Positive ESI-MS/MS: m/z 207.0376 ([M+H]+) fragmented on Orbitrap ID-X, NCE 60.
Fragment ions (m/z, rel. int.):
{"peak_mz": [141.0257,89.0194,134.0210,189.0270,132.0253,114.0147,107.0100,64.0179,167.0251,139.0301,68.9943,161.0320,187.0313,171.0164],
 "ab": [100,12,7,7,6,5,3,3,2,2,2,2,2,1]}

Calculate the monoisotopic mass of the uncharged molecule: 206.0303. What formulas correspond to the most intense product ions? 189.0270 C7H4F3N2O+; 141.0257 C6H3F2N2+. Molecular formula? C7H5F3N2O2. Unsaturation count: 5. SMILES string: Nc1nccc(C(F)(F)F)c1C(=O)O. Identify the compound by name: 2-AMINO-4-(TRIFLUOROMETHYL)NICOTINIC ACID.
